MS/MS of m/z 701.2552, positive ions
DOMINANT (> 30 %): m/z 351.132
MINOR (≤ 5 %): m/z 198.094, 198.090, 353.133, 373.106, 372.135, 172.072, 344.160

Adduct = [2M+H]+
Neutral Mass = 350.1242
Formula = C18H17F3N2O2
Precursor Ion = C36H35F6N4O4+
Instrument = Bruker timsTOF Pro 2
Collision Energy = 20/40/60 eV combined
Ccs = 271.6
